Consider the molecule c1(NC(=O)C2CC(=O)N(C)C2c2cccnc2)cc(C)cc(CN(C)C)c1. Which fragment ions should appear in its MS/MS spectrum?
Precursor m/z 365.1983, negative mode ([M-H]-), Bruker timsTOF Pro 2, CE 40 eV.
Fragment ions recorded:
HIGH (30-100%) at m/z 118.067 [C8H8N-],119.074 [C8H9N-],163.124 [C10H15N2-],173.072 [C10H9N2O-],217.134 [C13H17N2O-],244.123 [C14H16N2O2-].
MID (5-30%) at m/z 112.041 [C5H6NO2-],116.050 [C8H6N-],201.066 [C11H9N2O2-],245.130 [C14H17N2O2-],321.154,365.201 [C21H25N4O2-].
LOW (0-5%) at m/z 96.011 [C4H2NO2-],144.046 [C9H6NO-],146.062 [C9H8NO-],186.046.
